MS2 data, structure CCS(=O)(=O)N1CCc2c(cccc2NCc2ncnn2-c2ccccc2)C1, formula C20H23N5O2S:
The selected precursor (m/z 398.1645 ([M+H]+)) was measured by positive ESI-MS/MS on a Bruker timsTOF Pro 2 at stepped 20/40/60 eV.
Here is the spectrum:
91.0555	22	C7H7+
104.0506	20	C7H6N+
117.0582	24	C8H7N+
119.0634	36
131.0653	31
132.0819	74	C9H10N+
133.0893	53	C9H11N+
144.0716	80
146.0725	999	C8H8N3+
158.0728	48	C9H8N3+
159.0923	237	C10H11N2+
160.0998	91	C10H12N2+
253.1014	91
398.1653	765	C20H24N5O2S+
